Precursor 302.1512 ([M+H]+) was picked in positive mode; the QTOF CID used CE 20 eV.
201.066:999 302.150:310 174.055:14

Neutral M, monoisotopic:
301.1426
Best-fit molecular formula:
C16H19N3O3
Substructures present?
amide, benzene ring, pyrazole
Annotation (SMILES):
Cn1cc(Oc2ccccc2C(=O)NC2CCCOC2)cn1
